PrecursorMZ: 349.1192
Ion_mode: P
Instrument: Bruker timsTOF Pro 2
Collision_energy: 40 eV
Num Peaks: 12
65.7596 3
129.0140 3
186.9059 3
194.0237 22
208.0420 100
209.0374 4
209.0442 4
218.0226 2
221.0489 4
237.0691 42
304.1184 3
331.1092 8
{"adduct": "[M+H]+", "neutral_mass": "348.1119", "fragments": "331.1092 C15H18F3N2OS+; 237.0691 C11H13N2O2S+; 208.0420 C10H10NO2S+", "neutral_losses": "H2O (water) to 331.1092", "formula": "C15H19F3N2O2S", "groups": "amide, alcohol, piperidine, thiazole, trifluoromethyl", "smiles": "O=C(N1CCCC(c2nc(C(F)(F)F)cs2)C1)C1(O)CCCC1"}
